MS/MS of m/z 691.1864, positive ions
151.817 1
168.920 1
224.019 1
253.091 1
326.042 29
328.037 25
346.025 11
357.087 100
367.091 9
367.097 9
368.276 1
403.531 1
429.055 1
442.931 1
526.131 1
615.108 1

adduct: [2M+Na]+
formula: C16H18N2O4S
precursor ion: C32H36N4NaO8S2+
smiles: CCN(Cc1ccoc1)S(=O)(=O)c1ccc2c(c1)C(=O)NCC2
instrument: Bruker timsTOF Pro 2
collision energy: 40 eV
ccs: 236.5
